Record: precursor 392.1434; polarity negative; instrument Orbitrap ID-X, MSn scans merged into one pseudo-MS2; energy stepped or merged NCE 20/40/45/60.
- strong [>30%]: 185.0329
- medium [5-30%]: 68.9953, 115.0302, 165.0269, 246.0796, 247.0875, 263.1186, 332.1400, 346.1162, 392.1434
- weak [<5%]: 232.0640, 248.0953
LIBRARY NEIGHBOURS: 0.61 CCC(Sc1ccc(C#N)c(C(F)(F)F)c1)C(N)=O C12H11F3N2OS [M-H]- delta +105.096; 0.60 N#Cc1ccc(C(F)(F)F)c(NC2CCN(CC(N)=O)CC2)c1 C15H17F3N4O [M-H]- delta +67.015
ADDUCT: [M-H]-
CANDIDATE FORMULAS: C22H23N3O2S (-1.1 ppm), C13H25FN7O2PS (-1.4 ppm), C11H20FN9O6 (-3.5 ppm), C16H29Cl2N5S (-3.6 ppm), C14H21F6N3O3 (+5.0 ppm); 56 CHNOPSFCl formulas within 5 ppm
FORMULA: C22H23N3O2S
RDBE: 13
SMILES: COc1cccc(Nc2cc(C(=O)N3CCSCC3)nc3ccc(C)cc23)c1
NAME: N-(3-METHOXYPHENYL)-6-METHYL-2-(THIOMORPHOLINE-4-CARBONYL)QUINOLIN-4-AMINE
